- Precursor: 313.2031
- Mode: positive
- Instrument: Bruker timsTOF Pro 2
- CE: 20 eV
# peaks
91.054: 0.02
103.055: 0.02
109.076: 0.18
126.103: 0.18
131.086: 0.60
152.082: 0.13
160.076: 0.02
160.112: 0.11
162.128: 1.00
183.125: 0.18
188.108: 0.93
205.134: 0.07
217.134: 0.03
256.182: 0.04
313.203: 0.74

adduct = [M+H]+
formula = C18H24N4O
smiles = CN(CC1(c2ccccc2)CC1)C(=O)NCCc1ccnn1C
